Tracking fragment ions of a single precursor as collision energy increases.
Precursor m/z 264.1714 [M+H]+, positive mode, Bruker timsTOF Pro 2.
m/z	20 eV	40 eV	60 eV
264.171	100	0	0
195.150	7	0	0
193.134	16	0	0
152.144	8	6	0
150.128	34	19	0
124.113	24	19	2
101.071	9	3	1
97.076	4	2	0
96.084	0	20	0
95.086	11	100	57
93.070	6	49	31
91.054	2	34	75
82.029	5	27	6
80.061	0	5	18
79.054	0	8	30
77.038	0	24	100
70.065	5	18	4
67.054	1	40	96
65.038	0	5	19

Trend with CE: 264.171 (C14H22N3O2+) dominant early, 77.038 (C6H5+) dominant late.
Assigned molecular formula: C14H21N3O2. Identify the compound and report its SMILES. Cc1noc(COC2CN(CC3CC=CCC3)C2)n1.
